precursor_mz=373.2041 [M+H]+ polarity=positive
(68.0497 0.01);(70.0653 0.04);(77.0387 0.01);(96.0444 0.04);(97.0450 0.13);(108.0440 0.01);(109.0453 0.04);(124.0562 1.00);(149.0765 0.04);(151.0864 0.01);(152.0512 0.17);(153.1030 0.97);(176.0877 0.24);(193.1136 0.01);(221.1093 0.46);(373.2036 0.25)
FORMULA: C20H25FN4O2
SMILES: CN(C)Cc1cc(OC2CCN(C(C(N)=O)c3ccc(F)cc3)C2)ccn1
INSTRUMENT: Bruker timsTOF Pro 2
COLLISION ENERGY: 20/40/60 eV combined
CCS: 185.0
